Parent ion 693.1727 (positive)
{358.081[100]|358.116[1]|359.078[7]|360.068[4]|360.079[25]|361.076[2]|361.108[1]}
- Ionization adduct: [2M+Na]+
- Determine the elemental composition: C17H18ClNO4
- Key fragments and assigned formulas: 358.081 C17H18ClNNaO4+
- Instrument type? Bruker timsTOF Pro 2
- Which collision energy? stepped 20/40/60 eV
- Collision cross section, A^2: 273.7
